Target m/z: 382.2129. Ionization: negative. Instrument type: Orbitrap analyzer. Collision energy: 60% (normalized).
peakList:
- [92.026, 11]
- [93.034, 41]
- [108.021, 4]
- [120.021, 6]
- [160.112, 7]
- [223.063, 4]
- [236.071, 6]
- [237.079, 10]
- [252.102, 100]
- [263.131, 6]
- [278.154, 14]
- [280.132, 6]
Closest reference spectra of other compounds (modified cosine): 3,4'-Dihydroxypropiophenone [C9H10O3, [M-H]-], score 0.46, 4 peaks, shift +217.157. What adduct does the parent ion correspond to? [M-H]-. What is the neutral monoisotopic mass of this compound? 383.2209. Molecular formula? C22H29N3O3. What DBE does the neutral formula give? 10. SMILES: CC(Oc1ccc(C(=O)Nc2c(C(C)C)cccc2C(C)C)cc1)C(=O)NN.
